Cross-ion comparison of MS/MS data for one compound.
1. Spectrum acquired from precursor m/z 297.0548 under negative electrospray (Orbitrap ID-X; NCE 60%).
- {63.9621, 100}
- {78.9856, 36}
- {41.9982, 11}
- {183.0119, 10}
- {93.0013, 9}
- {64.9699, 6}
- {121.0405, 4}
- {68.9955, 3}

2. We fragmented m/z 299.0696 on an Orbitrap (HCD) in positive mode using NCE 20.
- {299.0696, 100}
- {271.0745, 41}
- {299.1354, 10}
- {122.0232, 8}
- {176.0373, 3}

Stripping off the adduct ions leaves 298.0621 from 297.0548 as [M-H]-, 298.0623 from 299.0696 as [M+H]+.
Formula	C12H14N2O5S
Fragments	from the [M-H]- precursor, 93.0013 C2H5O2S-, 78.9856 CH3O2S-, 64.9699 HO2S-, 63.9621 O2S-, 41.9982 CNO-
Smiles	O=C(NC1CCCS(=O)(=O)C1)c1ccc(C(=O)O)nc1
